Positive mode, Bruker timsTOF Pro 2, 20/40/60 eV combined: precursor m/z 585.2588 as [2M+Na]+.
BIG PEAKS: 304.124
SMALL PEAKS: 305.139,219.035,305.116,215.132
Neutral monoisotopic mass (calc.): 281.1351
So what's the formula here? C11H18F3N3O2
